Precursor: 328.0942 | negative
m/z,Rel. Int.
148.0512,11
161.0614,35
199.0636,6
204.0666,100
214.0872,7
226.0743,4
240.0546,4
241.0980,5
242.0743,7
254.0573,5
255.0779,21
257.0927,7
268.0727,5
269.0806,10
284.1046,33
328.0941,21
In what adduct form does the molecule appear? [M-H]-. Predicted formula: C16H15N3O5. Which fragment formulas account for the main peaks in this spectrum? 284.1046 C15H14N3O3-, 204.0666 C11H10NO3-, 161.0614 C10H9O2-. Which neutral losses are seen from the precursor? CO2 (carbon dioxide) to 284.1046. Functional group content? carboxylic acid; amide; methoxy; benzene ring; pyrazole. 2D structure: COc1cccc2c1OCC(C(=O)Nc1ccn(CC(=O)O)n1)=C2. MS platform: Bruker timsTOF Pro 2. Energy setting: 20 eV. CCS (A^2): 180.0.
